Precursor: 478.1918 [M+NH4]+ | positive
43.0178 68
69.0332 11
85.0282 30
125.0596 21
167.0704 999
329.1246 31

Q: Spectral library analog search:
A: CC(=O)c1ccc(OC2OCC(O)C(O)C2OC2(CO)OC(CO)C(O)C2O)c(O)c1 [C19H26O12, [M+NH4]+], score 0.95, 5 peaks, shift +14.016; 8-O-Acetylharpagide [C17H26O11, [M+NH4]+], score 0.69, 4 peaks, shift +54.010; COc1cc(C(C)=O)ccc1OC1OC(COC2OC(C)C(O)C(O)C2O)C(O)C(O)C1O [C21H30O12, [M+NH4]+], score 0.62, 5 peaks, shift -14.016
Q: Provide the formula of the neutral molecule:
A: C20H28O12
Q: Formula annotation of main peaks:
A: 329.1246 C15H21O8+, 167.0704 C9H11O3+, 43.0178 C2H3O+
Q: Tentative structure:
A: COc1cc(C(C)=O)ccc1OC1OC(COC2OCC(O)C(O)C2O)C(O)C(O)C1O
Q: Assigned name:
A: Neolloydosin
Q: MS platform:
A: Orbitrap ID-X
Q: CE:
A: NCE 15/20/60 merged
